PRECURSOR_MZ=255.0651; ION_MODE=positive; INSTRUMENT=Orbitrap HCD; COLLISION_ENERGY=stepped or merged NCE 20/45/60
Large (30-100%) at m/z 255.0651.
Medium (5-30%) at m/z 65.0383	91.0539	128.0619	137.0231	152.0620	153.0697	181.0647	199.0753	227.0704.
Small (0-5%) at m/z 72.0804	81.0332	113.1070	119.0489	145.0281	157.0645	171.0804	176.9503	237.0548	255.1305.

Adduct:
[M+H]+
Formula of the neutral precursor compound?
C15H10O4
Identify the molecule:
daidzein
Write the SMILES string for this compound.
O=c1c(-c2ccc(O)cc2)coc2cc(O)ccc12
Reported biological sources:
Glycine max, Trifolium pratense and 61 more
